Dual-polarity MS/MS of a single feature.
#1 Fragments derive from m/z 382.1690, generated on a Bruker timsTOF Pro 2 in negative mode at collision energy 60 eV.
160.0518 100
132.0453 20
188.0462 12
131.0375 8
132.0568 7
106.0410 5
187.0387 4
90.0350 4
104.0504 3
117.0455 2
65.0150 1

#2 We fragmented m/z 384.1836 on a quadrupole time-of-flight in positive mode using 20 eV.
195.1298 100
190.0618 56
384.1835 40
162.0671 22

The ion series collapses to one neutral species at 383.1763 from 382.1690 as [M-H]-, 383.1763 from 384.1836 as [M+H]+.
Provide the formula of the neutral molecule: C20H22FN5O2. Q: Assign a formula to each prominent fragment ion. from the [M+H]+ precursor, 195.1298 C11H16FN2+, 190.0618 C9H8N3O2+. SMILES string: Cc1[nH]c2ccnn2c(=O)c1CC(=O)N1CCN(c2ccccc2F)CC1C.
